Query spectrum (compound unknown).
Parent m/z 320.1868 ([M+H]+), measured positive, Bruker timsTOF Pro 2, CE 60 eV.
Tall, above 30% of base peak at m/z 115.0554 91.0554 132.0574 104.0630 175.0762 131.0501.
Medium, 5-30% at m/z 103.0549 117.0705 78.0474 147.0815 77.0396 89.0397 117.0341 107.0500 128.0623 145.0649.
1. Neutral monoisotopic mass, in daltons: 319.1784
2. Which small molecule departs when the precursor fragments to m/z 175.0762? C7H15NO2
3. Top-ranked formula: C18H25NO4
4. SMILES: COCC1CC(OC)CN1C(=O)c1ccc(OC)c(C2CC2)c1
